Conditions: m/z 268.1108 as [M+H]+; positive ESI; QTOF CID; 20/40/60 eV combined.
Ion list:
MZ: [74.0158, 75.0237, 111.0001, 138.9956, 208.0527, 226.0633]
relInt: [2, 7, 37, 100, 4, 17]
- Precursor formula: C14H19ClNO2+
- Fragment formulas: 226.0633 C11H13ClNO2+, 208.0527 C11H11ClNO+, 138.9956 C7H4ClO+, 111.0001 C6H4Cl+, 75.0237 C6H3+
- Identify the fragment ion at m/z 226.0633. C11H13ClNO2+
- What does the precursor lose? C3H6 (propene) to 226.0633
- Give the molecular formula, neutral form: C14H18ClNO2
- Which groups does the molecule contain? amide; benzene ring; aryl chloride
- Best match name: 2-chloro-N-[(1s,3s)-3-(propan-2-yloxy)cyclobutyl]benzamide
- Which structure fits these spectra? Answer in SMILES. CC(C)OC1CC(NC(=O)c2ccccc2Cl)C1
